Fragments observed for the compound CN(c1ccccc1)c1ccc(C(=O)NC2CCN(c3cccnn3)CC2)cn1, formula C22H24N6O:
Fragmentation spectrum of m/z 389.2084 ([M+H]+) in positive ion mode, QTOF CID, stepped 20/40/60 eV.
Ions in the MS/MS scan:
data = [
    (389.210,13.4,"C22H25N6O+"),
    (211.087,100.0,"C13H11N2O+"),
    (183.092,7.0,"C12H11N2+"),
    (182.085,3.9,"C12H10N2+"),
    (168.069,15.1,"C11H8N2+"),
    (156.081,5.8),
    (115.055,2.4),
    (106.066,2.4,"C7H8N+")
]
Collision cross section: 195.3
